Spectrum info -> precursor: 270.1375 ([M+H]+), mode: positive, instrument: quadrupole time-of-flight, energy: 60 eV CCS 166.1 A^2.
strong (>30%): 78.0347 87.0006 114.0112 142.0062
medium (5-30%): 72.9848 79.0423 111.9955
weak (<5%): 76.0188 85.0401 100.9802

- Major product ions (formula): 142.0062 C6H5ClNO+, 114.0112 C5H5ClN+, 78.0347 C5H4N+
- Formula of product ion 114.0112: C5H5ClN+
- m/z 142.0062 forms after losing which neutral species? C7H16N2
- Which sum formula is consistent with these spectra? C13H20ClN3O
- Please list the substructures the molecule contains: amide; secondary amine; pyrrolidine; aryl chloride
- Assigned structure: c1(C(=O)N(CCC)C2CCNC2)cc(Cl)cn1C
- What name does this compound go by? 4-chloro-1-methyl-N-propyl-N-(pyrrolidin-3-yl)-1H-pyrrole-2-carboxamide
